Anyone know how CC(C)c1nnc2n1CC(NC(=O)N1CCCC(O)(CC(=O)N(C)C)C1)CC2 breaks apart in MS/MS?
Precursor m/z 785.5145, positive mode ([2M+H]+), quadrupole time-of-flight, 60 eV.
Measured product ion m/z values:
96.081 / 5
169.134 / 25
181.145 / 3
187.145 / 55
207.125 / 19
213.124 / 13
306.193 / 7
375.250 / 7
393.262 / 100
Ion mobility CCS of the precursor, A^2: 279.1
